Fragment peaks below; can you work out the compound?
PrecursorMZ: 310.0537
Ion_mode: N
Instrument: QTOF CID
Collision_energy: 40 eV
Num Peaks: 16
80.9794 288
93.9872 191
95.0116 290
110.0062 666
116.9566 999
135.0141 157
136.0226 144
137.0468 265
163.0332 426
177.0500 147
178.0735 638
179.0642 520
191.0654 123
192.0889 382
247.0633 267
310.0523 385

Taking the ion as [M-H]-, the neutral mass is 310.0537 + 1.0073 = 311.0610 Da.
Elemental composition C12H14ClN5OS (+0.7 ppm, RDBE 8), picked from 60 formulas within 10 ppm.
Which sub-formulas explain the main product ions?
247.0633 C11H11N4OS-, loss of CH2ClN
192.0889 C8H10N5O-, loss of C4H3ClS
179.0642 C9H11N2S-, loss of C3H2ClN3O
178.0735 C7H8N5O-, loss of C5H5ClS
163.0332 C8H7N2S-, loss of C4H6ClN3O
137.0468 C5H5N4O-, loss of C7H8ClNS
116.9566 C4H2ClS-, loss of C8H11N5O
110.0062 C5H4NS-, loss of C7H9ClN4O
80.9794 C4HS-, loss of C8H12ClN5O
Cleavage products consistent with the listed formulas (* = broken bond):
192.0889 *CN1CCN(C(=O)c2c[nH]nn2)CC1
179.0642 *c1ccc(CN2CCN(*)CC2)s1
178.0735 *N1CCN(C(=O)c2c[nH]nn2)CC1
116.9566 *c1ccc(Cl)s1
Structure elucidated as O=C(c1c[nH]nn1)N1CCN(Cc2ccc(Cl)s2)CC1; its formula is C12H14ClN5OS.
